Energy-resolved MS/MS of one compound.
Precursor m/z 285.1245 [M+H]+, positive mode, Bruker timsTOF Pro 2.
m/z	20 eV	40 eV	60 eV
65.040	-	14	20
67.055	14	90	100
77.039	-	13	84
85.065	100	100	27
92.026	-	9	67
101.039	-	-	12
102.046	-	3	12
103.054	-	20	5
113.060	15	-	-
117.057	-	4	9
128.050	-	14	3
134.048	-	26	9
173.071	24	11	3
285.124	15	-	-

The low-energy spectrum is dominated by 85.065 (C5H9O+), the high-energy spectrum by 67.055 (C5H7+).
- Assign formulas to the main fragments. 173.071 C10H9N2O+; 134.048 C7H6N2O+; 103.054 C8H7+; 102.046 C8H6+; 101.039 C8H5+; 92.026 C6H4O+; 85.065 C5H9O+; 77.039 C6H5+
- From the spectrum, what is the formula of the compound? C16H16N2O3
- SMILES: C#CCOc1cccc(-c2noc(C3CCOCC3)n2)c1
